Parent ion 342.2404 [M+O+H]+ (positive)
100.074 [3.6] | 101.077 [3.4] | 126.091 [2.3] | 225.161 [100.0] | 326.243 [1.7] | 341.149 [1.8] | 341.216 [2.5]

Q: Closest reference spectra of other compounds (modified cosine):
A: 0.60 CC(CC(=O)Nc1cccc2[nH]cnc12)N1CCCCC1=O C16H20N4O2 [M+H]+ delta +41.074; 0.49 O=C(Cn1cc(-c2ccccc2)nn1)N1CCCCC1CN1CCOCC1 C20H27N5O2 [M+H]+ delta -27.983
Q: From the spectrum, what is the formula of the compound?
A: C17H31N3O3
Q: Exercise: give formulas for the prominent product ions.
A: 225.161 C12H21N2O2+, 100.074 C5H10NO+
Q: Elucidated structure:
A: COC1CCN(C2CCCC2N(C)C(=O)CN2CCOCC2)C1
Q: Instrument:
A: Bruker timsTOF Pro 2
Q: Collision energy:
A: 20 eV
Q: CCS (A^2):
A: 174.7
